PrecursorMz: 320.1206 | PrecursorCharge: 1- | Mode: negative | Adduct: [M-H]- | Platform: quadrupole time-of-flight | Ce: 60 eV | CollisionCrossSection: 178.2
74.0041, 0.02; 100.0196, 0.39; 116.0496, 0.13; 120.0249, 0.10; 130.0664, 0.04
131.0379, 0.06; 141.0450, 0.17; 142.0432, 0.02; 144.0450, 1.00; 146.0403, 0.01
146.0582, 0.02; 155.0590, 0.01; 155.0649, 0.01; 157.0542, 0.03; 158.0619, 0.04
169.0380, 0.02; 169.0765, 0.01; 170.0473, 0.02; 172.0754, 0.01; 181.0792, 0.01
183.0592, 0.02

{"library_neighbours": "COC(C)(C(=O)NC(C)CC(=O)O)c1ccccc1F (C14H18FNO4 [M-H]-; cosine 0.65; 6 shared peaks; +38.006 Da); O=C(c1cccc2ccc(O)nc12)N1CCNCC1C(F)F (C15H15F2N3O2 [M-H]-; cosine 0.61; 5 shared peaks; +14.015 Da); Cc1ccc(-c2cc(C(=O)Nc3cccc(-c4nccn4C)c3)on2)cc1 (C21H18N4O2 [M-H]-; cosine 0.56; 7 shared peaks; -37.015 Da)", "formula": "C19H16FN3O", "fragments": "144.0450 C9H6NO-; 141.0450 C9H5N2-; 100.0196 C7H2N-", "groups": "lactam; tertiary amine; nitrile; benzene ring; pyrrolidine; aryl fluoride", "smiles": "N#Cc1ccc(CN2CCC3(C2)C(=O)Nc2ccccc23)c(F)c1"}
